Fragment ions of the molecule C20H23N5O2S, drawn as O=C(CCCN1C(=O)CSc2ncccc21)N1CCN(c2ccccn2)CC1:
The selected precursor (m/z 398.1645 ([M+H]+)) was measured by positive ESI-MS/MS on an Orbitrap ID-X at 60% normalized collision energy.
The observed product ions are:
low: m/z 235.0540 232.1448 164.0405 163.0329 132.0683 131.0604
mid: m/z 193.0431 165.0482 164.1184 148.0870
high: m/z 207.0589 179.0639 147.0917 121.0761
